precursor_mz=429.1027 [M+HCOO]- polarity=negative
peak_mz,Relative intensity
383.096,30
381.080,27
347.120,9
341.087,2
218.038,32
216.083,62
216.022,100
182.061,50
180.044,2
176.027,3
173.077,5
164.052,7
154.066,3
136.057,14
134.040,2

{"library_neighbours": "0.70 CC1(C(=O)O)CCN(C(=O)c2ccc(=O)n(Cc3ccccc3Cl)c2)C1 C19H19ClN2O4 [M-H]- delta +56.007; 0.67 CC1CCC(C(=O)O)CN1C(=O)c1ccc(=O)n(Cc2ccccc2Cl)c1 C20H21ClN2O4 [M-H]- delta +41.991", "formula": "C21H18ClFN2O2", "fragments": "383.096 C21H17ClFN2O2-, 218.038 C12H9ClNO-, 216.022 C12H7ClNO-, 182.061 C12H8NO-, 136.057 C8H7FN-", "smiles": "Cc1cc(CNC(=O)c2ccc(=O)n(Cc3ccccc3Cl)c2)ccc1F", "instrument": "Bruker timsTOF Pro 2", "collision_energy": "40 eV", "ccs": "273.2"}
